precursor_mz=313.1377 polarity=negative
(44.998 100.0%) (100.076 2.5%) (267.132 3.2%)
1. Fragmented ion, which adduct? [M+HCOO]-
2. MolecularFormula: C11H19F3N2O2
3. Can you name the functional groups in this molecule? alcohol; urea; trifluoromethyl
4. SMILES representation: CCC1(O)CN(C(=O)NC(C(C)C)C(F)(F)F)C1
5. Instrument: Orbitrap ID-X
6. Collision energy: NCE 20%
